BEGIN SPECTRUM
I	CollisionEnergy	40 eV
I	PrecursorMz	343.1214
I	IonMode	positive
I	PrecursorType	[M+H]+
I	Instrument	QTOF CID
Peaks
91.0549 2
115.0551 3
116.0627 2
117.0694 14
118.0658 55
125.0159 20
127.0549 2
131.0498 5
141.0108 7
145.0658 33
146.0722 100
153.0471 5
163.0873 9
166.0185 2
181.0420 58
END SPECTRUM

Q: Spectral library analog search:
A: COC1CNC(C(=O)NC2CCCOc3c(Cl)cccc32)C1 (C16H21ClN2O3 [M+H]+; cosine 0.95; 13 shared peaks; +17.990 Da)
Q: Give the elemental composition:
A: C19H19ClN2O2
Q: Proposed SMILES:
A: C1CCOc2c(Cl)cccc2C1NC(=O)C1CCc2cccnc21
